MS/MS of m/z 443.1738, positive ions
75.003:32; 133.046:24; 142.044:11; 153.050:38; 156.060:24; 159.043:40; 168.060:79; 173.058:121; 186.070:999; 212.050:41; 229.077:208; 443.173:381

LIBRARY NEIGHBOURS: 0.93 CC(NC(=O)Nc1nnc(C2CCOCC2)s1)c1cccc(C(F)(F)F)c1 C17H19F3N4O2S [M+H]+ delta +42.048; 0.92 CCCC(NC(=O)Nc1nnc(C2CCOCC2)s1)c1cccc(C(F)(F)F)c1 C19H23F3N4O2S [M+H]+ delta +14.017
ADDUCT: [M+H]+
NEUTRAL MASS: 442.1650
FORMULA: C20H25F3N4O2S
FRAGMENTS: 173.058 C9H8F3+, 159.043 C8H6F3+
RDBE: 9
NAME: 1-{3-methyl-1-[3-(trifluoromethyl)phenyl]butyl}-3-[5-(oxan-4-yl)-1,3,4-thiadiazol-2-yl]urea
SMILES: C1COCCC1c1nnc(NC(=O)NC(CC(C)C)c2cccc(C(F)(F)F)c2)s1
INSTRUMENT: Bruker timsTOF Pro 2
COLLISION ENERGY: stepped 20/40/60 eV
CCS: 209.5
